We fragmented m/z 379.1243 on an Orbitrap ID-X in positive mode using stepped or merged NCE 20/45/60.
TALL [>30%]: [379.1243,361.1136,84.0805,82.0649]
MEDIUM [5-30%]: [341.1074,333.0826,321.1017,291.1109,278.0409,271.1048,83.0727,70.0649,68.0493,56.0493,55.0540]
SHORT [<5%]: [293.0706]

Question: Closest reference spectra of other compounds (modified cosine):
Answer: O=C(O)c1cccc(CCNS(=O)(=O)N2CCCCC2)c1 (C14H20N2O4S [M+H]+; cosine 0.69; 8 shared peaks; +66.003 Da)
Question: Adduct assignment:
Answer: [M+H]+
Question: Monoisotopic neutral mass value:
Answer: 378.1167
Question: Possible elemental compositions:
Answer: C18H23N2O3PS (+0.9 ppm), C17H16F6N2O (+0.9 ppm), C15H24FN2O4PS (-2.2 ppm); 71 CHNOPSFCl formulas within 5 ppm
Question: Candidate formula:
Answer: C17H16F6N2O
Question: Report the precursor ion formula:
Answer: C17H17F6N2O+
Question: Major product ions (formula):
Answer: 361.1136 C17H15F6N2+; 84.0805 C5H10N+; 83.0727 C5H9N+; 82.0649 C5H8N+; 68.0493 C4H6N+
Question: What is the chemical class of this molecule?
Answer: Quinolines and derivatives / 4-quinolinemethanols
Question: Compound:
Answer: mefloquine
Question: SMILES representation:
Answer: N1CCCCC1C(O)c1cc(C(F)(F)F)nc2c(C(F)(F)F)cccc12
